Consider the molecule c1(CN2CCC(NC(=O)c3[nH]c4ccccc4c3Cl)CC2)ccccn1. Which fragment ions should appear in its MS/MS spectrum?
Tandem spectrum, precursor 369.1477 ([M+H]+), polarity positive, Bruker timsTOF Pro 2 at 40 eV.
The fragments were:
> 30 %:
175.123 [C11H15N2+] 121.076 [C7H9N2+] 178.006 [C9H5ClNO+]
5–30 %:
92.049 [C6H6N+] 192.150 [C11H18N3+] 144.081 [C10H10N+] 83.073 [C5H9N+] 173.107 [C11H13N2+] 93.057 [C6H7N+] 147.093
CCS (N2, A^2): 193.0
